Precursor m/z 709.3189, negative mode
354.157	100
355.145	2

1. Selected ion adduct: [2M-H]-
2. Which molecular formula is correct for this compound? C18H21N5O3
3. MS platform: Bruker timsTOF Pro 2
4. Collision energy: 40 eV
5. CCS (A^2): 275.9
